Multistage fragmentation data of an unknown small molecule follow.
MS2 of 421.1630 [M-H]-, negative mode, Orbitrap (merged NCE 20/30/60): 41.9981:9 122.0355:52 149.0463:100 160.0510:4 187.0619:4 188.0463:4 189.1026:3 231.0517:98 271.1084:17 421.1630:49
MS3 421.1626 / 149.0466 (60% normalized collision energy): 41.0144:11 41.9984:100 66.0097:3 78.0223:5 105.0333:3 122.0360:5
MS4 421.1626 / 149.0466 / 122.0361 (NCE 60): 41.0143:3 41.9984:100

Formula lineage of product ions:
C21H21N6O4-, minus C15H16N2O3 gives C6H5N4O-, minus CHN gives C5H4N3O-
Q: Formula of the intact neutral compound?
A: C21H22N6O4
Q: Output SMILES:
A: Cc1ccc(N2CCN(C(=O)CCC(=O)Nc3ccc4[nH]c(=O)[nH]c4n3)CC2=O)cc1
